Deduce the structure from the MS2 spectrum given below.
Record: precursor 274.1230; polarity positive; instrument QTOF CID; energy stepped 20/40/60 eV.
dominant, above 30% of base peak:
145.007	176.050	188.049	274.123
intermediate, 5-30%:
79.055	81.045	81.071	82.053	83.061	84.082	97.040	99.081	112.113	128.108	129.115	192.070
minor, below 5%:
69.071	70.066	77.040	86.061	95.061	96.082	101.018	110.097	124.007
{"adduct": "[M+H]+", "neutral_mass": "273.1147", "precursor_ion": "C11H20N3O3S+", "formula": "C11H19N3O3S", "rdbe": "4", "groups": "sulfonamide, pyrazole", "smiles": "CN(CC1CCCOC1)S(=O)(=O)c1ccnn1C", "name": "N,1-dimethyl-N-[(oxan-3-yl)methyl]-1H-pyrazole-5-sulfonamide"}
